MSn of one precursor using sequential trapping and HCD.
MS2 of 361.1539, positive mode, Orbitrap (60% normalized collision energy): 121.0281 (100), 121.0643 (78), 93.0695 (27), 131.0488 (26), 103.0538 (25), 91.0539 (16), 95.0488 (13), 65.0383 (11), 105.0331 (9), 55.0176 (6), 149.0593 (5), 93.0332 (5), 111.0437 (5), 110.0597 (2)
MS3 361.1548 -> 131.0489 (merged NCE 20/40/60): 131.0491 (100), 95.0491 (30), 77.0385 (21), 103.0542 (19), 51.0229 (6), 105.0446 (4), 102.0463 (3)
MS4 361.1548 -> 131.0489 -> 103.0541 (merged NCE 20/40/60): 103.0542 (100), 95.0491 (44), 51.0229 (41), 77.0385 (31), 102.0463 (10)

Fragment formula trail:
C22H21N2O3+ -(C13H14N2O2)-> C9H7O+ -(CO)-> C8H7+
What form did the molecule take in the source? [M+H]+
Anyone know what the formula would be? C22H20N2O3
Write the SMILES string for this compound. c1ccc(NC(=O)c2ccccc2)cc1NC(=O)c1ccccc1OCC
